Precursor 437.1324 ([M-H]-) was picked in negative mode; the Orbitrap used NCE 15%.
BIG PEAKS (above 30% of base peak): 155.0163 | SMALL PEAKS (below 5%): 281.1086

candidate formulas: C14H18F4N8O4 (+2.2 ppm), C18H22N4O9 (+2.3 ppm), C24H23FN2O3S (-3.8 ppm), C17H28F5O3PS (-4.6 ppm), C23H18N8S (+4.9 ppm); 128 CHNOPSFCl formulas within 5 ppm
formula: C24H23FN2O3S
smiles: Cc1ccc(S(=O)(=O)N2CCCc3cc(NC(=O)Cc4ccc(F)cc4)ccc32)cc1
name: 2-(4-fluorophenyl)-N-[1-(4-methylbenzenesulfonyl)-1,2,3,4-tetrahydroquinolin-6-yl]acetamide
